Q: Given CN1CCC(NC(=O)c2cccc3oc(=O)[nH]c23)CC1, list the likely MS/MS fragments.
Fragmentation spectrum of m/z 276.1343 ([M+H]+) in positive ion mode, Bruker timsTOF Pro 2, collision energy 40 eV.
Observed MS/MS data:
up to 5%: 83.0736. 5 to 30%: 70.0661	96.0812	106.0293	115.1238	134.0245. over 30%: 98.0969	162.0195.
